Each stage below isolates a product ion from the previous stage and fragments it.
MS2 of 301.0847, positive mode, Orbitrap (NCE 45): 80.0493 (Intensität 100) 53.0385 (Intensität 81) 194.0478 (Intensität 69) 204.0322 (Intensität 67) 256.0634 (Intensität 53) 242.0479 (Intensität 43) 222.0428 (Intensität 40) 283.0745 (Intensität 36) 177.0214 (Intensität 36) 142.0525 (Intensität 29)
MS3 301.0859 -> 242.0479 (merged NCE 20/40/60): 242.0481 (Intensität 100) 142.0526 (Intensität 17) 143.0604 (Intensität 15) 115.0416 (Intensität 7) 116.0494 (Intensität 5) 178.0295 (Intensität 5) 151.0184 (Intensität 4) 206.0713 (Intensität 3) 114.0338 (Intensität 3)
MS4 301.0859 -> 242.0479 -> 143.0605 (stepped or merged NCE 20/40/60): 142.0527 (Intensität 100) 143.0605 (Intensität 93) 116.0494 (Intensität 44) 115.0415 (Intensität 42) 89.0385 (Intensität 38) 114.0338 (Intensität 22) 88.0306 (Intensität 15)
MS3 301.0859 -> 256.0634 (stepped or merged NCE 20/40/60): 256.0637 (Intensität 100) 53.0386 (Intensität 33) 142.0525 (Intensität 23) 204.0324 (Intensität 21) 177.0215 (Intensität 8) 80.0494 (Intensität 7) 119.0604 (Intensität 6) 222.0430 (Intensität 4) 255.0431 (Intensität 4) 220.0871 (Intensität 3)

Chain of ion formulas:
C15H14ClN4O+ -(C2H5NO)-> C13H9ClN3+ -(C4H2ClN)-> C9H7N2+
C15H14ClN4O+ -(CH3NO)-> C14H11ClN3+
What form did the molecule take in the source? [M+H]+
What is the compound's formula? C15H13ClN4O
Putative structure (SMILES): C(C(=O)Nc1ccn(-c2ccccc2Cl)n1)C1(C#N)CC1
